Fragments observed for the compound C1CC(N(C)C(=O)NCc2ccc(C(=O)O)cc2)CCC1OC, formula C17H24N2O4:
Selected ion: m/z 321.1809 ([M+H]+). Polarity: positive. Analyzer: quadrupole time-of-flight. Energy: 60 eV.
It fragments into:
135.045 = 34,
112.113 = 4,
107.050 = 100,
81.071 = 36,
79.055 = 25,
77.039 = 21,
70.066 = 4
Ion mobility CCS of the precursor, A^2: 184.6
